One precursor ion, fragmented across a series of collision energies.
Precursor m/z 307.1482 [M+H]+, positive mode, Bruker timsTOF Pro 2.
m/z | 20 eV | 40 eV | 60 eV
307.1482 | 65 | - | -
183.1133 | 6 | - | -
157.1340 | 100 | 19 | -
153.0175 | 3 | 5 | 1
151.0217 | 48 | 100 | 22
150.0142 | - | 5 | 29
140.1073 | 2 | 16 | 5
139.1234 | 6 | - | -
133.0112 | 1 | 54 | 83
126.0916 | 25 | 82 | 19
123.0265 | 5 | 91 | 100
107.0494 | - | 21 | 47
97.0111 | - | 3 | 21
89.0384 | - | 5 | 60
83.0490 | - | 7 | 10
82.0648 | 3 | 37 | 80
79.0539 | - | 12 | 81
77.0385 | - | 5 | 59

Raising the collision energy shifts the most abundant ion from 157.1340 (C8H17N2O+) to 123.0265 (C7H7S+).
FORMULA: C16H22N2O2S
SMILES: CNC(=O)CC1CCN(C(=O)C2CC2c2ccsc2)CC1
